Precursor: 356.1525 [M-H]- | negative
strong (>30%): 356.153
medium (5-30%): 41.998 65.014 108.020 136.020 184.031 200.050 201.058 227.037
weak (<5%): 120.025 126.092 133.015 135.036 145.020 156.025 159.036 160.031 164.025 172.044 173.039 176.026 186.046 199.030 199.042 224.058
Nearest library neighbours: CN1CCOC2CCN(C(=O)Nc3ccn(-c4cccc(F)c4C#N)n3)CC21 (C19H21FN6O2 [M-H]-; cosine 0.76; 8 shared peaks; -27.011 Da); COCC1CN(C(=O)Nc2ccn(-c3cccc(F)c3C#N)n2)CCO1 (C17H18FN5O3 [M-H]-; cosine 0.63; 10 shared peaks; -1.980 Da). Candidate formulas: C18H20FN5O2 (-0.9 ppm), C9H22F2N9O2P (-1.2 ppm), C14H29Cl2N3O3 (+3.3 ppm), C15H26F3NO3S (+3.4 ppm), C13H23F4N5S (-3.5 ppm); 27 CHNOPSFCl formulas within 5 ppm. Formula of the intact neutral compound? C18H20FN5O2. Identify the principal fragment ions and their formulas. 201.058 C10H6FN4-, 184.031 C10H3FN3-, 159.036 C9H4FN2-, 108.020 C4H2N3O-, 65.014 C3HN2-, 41.998 CNO-. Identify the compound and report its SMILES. N#Cc1c(F)cccc1-n1ccc(NC(=O)N2CCC(CCO)CC2)n1. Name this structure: N-[1-(2-cyano-3-fluorophenyl)-1H-pyrazol-3-yl]-4-(2-hydroxyethyl)piperidine-1-carboxamide. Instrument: Orbitrap ID-X. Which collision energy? NCE 20/45/60 merged.
